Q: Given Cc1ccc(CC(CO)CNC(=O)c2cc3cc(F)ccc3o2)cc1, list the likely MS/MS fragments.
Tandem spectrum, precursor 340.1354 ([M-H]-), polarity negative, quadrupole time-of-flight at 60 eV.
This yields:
- large (over 30%): 135.0256 / 115.0187
- medium (5 to 30%): 145.0663 / 129.0692 / 91.0557
- small (up to 5%): 147.0813 / 129.0744 / 115.0225
Ion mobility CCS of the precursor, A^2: 190.2
